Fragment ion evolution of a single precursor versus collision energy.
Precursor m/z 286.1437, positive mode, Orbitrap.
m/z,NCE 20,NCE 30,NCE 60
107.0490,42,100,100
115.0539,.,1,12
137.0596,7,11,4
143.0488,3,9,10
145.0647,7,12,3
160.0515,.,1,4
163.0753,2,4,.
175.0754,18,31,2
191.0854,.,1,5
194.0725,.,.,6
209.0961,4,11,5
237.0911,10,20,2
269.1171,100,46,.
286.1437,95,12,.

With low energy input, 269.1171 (C17H17O3+) is the prominent product ion; with high energy input, 107.0490 (C7H7O+) is.
ADDUCT	[M+H]+
FRAGMENTS	269.1171 C17H17O3+; 237.0911 C16H13O2+; 209.0961 C15H13O+; 175.0754 C11H11O2+; 145.0647 C10H9O+; 137.0596 C8H9O2+; 115.0539 C9H7+; 107.0490 C7H7O+
FORMULA	C17H19NO3
CLASS	Organoheterocyclic compounds > Isoquinolines and derivatives
SMILES	COc1cc2c(cc1O)C(Cc1ccc(O)cc1)NCC2
NAME	Coclaurine
REPORTED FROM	Annona muricata, Stephania excentrica, Ziziphus jujuba, among others
